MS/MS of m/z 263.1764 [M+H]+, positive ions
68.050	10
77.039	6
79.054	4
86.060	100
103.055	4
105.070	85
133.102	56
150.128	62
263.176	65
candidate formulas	C8H22N8S (+1.2 ppm), C15H22N2O2 (+3.8 ppm), C8H19FN8O (+9.7 ppm); 8 CHNOPSFCl formulas within 10 ppm
formula	C15H22N2O2
fragments	150.128 C10H16N+; 133.102 C10H13+; 105.070 C8H9+; 103.055 C8H7+; 86.060 C4H8NO+; 79.054 C6H7+; 77.039 C6H5+; 68.050 C4H6N+
diagnostic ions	77.039 = phenyl
smiles	Cc1ccccc1CC(C)NC(=O)C1CC(O)CN1
instrument	Bruker timsTOF Pro 2
collision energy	20/40/60 eV combined
ccs	161.5
